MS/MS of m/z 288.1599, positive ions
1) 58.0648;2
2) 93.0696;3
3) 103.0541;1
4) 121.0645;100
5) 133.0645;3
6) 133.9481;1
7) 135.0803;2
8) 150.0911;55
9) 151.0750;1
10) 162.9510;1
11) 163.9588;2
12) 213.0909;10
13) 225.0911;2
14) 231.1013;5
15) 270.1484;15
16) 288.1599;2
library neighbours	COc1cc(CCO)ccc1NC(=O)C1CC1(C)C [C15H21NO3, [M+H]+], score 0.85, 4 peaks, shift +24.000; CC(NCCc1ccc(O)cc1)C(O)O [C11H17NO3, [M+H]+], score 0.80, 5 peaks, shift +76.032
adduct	[M+H]+
candidate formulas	C10H21N7OS (-0.7 ppm), C12H24F3NOS (-1.6 ppm), C17H21NO3 (+1.7 ppm), C15H23F2NS (+2.4 ppm), C7H19F2N7O3 (+3.1 ppm); 10 CHNOPSFCl formulas within 5 ppm
formula	C17H21NO3
fragments	270.1484 C17H20NO2+, 150.0911 C9H12NO+, 133.0645 C9H9O+, 121.0645 C8H9O+, 93.0696 C7H9+
rdbe	8
class	Benzenoids > Benzene and substituted derivatives > Phenethylamines
smiles	CC(NCCc1ccc(O)cc1)C(O)c1ccc(O)cc1
name	ritodrine
instrument	Orbitrap ID-X
collision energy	NCE 30%
